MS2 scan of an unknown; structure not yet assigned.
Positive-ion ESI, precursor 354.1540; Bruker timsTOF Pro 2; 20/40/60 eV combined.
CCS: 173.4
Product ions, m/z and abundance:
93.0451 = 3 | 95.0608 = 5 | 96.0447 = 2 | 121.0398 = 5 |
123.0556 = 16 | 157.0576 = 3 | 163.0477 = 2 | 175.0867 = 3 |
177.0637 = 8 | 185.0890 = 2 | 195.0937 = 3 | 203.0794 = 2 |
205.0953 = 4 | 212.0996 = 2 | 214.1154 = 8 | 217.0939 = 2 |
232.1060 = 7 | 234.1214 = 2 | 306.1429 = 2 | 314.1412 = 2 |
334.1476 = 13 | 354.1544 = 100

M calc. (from [M+H]+): 354.1540 - 1.0073 = 353.1467 Da
Accurate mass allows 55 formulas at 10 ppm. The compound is C16H18F3N5O (+1.1 ppm, 9 rings plus double bonds).
Which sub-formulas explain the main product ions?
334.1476 C16H18F2N5O+, loss of hydrogen fluoride (FH)
232.1060 C10H13F3N3+, loss of C6H6N2O
214.1154 C10H14F2N3+, loss of C6H5FN2O
177.0637 C7H8F3N2+, loss of C9H11N3O
123.0556 C6H7N2O+, loss of C10H12F3N3
Structural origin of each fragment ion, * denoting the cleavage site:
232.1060 *N1CCCC(c2nc(C(F)(F)F)cn2C)C1
123.0556 *C(=O)c1ccnnc1C
The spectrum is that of 3-methyl-4-{3-[1-methyl-4-(trifluoromethyl)-1H-imidazol-2-yl]piperidine-1-carbonyl}pyridazine, C16H18F3N5O, SMILES Cc1nnccc1C(=O)N1CCCC(c2nc(C(F)(F)F)cn2C)C1.
